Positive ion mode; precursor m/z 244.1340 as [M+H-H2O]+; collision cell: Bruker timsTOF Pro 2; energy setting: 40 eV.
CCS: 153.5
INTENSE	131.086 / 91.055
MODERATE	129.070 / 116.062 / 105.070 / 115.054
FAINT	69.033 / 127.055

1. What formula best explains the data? C15H19NO3
2. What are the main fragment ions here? 131.086 C10H11+; 129.070 C10H9+; 91.055 C7H7+
3. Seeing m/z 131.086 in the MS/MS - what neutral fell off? C5H7NO2
4. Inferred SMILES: C1CCC1(NC(=O)C1COCCO1)c1ccccc1
5. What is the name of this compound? N-(1-phenylcyclobutyl)-1,4-dioxane-2-carboxamide
